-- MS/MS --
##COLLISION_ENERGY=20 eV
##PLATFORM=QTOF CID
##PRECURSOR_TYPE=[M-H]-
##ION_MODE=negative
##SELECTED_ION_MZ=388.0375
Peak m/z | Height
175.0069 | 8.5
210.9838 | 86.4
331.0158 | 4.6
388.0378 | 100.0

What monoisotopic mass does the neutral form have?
389.0446
Which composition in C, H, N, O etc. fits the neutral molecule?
C17H13Cl2N5O2
Peak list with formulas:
331.0158 C15H9Cl2N4O-, 210.9838 C9H5Cl2N2-, 175.0069 C9H4ClN2-
What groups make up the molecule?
amide, benzene ring, pyridine, pyrazole, aryl chloride
In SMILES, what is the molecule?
c1c(Cl)ccc(-n2ccc(C(=O)Nc3cccc(C(=O)NC)n3)n2)c1Cl
